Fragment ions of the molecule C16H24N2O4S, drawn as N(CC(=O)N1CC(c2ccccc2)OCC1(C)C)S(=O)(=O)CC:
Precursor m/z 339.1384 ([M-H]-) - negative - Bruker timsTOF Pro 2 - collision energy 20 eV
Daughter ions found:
medium (5-30%): m/z 93.002 [C2H5O2S-], 247.145 [C14H19N2O2-]
tall (30-100%): m/z 119.051 [C8H7O-], 166.018, 219.081, 339.139 [C16H23N2O4S-]
